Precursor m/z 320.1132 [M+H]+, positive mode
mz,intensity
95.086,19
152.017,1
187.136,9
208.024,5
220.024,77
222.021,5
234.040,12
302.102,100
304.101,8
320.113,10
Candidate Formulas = C14H19F2NO3S (+1.7 ppm), C11H24Cl2FN3S (+2.3 ppm), C16H18ClN3O2 (-8.9 ppm); 55 CHNOPSFCl formulas within 10 ppm
Formula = C14H19F2NO3S
Smiles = O=S(=O)(c1ccccc1NCC(O)C1CCCC1)C(F)F
Instrument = Bruker timsTOF Pro 2
Collision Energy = 20 eV
Ccs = 168.3
